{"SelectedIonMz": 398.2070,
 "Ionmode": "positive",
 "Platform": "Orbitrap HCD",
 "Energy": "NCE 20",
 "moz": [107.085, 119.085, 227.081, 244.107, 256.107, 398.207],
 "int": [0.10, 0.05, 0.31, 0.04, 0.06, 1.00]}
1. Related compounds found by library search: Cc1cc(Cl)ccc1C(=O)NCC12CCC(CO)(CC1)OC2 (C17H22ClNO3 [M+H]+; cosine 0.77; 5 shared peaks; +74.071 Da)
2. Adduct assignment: [M+H]+
3. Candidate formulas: C22H27N3O4 (-1.1 ppm), C17H36ClN3OS2 (+2.2 ppm), C15H27N9O2S (-2.8 ppm); 35 CHNOPSFCl formulas within 5 ppm
4. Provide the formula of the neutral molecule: C22H27N3O4
5. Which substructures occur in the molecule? alcohol, urea, benzene ring, pyridine
6. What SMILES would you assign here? Cc1cc(Oc2ccncc2)ccc1NC(=O)NCC12CCC(CO)(CC1)OC2
